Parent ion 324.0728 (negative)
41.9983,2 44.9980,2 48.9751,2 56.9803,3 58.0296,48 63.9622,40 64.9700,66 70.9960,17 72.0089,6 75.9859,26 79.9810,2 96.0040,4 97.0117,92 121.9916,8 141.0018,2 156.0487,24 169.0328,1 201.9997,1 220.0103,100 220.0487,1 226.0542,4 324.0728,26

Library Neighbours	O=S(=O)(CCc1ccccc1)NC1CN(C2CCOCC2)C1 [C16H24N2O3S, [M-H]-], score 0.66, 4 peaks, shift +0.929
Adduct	[M-H]-
Neutral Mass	325.0806
Candidate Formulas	C10H11F4N5O3 (+0.8 ppm), C15H19NO3S2 (-1.7 ppm), C14H14F2N3O2P (+2.8 ppm), C14H19Cl2F2NO (-3.4 ppm), C7H18ClF2N5O3S (+4.3 ppm); 30 CHNOPSFCl formulas within 5 ppm
Formula	C15H19NO3S2
Fragments	220.0103 C7H10NO3S2-, 97.0117 C5H5S-, 64.9700 HO2S-
Smiles	Cc1ccsc1C(O)CNS(=O)(=O)CCc1ccccc1
Instrument	Orbitrap ID-X, MSn scans merged into one pseudo-MS2
Collision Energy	merged NCE 15/20/40/60
